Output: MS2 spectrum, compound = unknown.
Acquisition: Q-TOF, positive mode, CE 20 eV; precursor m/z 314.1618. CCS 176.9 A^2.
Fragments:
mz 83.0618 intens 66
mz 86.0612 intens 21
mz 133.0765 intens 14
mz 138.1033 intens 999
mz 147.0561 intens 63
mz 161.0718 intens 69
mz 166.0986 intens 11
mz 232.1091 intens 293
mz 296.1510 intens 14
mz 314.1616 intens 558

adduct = [M+H]+
neutral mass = 313.1539
precursor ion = C16H20N5O2+
formula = C16H19N5O2
smiles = Cc1cnn(CCNCC(=O)N2CC(=O)Nc3ccccc32)c1
